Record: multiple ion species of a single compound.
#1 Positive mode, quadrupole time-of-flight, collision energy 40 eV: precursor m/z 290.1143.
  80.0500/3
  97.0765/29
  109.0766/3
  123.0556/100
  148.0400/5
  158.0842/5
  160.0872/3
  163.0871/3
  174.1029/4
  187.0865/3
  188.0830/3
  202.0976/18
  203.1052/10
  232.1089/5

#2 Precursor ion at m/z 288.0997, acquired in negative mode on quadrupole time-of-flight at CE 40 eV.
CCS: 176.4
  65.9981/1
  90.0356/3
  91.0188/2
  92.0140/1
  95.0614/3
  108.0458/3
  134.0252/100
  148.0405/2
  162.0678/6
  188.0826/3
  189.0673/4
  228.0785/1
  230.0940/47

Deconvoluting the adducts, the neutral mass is 289.1070 from 290.1143 as [M+H]+; 289.1070 from 288.0997 as [M-H]-.
{"formula": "C14H15N3O4", "fragments": "from the [M+H]+ precursor, 232.1089 C12H14N3O2+, 202.0976 C11H12N3O+, 148.0400 C8H6NO2+, 123.0556 C6H7N2O+, 97.0765 C5H9N2+", "smiles": "Cc1cc(C(=O)Nc2cccc(OCC(=O)O)c2)n(C)n1", "name": "2-[3-(1,3-dimethyl-1H-pyrazole-5-amido)phenoxy]acetic acid"}
